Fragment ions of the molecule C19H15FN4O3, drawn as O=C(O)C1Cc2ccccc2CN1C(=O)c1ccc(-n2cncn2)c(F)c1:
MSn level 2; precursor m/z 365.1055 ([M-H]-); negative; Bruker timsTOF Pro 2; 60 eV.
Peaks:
strong (>30%): 115.030
medium (5-30%): 142.041 162.047 257.071
weak (<5%): 135.037
